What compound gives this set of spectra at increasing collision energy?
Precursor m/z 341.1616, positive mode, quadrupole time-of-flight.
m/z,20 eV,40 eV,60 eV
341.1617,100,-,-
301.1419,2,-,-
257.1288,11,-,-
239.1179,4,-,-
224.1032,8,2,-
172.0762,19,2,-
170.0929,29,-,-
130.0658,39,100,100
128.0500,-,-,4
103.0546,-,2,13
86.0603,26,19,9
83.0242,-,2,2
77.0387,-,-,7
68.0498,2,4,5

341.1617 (C18H21N4O3+) rules the low-energy spectrum, and 130.0658 (C9H8N+) rules the high-energy one.
1. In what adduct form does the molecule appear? [M+H]+
2. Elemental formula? C18H20N4O3
3. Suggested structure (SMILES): Cc1noc(C2CC(O)CN2C(=O)CCn2ccc3ccccc32)n1
